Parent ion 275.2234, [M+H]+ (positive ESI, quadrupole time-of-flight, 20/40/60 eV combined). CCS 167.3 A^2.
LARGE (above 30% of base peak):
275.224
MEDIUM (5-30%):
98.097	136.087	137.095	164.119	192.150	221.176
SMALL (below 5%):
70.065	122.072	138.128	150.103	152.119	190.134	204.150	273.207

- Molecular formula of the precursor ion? C16H27N4+
- Label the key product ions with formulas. 221.176 C12H21N4+; 192.150 C11H18N3+; 190.134 C11H16N3+; 164.119 C9H14N3+; 150.103 C8H12N3+; 137.095 C7H11N3+; 136.087 C7H10N3+; 98.097 C6H12N+
- What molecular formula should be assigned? C16H26N4
- Substructure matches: tertiary amine, piperidine
- Deduced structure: C1CCc2nnc(C3CCCN(CC4CC4)C3)n2CC1
